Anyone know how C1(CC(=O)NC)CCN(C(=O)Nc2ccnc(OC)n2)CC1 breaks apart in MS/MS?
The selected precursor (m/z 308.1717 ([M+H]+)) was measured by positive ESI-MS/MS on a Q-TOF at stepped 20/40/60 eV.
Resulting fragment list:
308.173[0.04] (C14H22N5O3+), 183.114[0.07] (C9H15N2O2+), 157.135[0.97] (C8H17N2O+), 152.046[1.00] (C6H6N3O2+), 140.108[0.11] (C8H14NO+), 127.051[0.03], 126.092[0.45] (C7H12NO+), 109.041[0.09] (C5H5N2O+), 108.056[0.19] (C5H6N3+), 83.087[0.05] (C6H11+), 83.050[0.02] (C5H7O+), 82.066[0.21] (C5H8N+)
CCS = 176.1
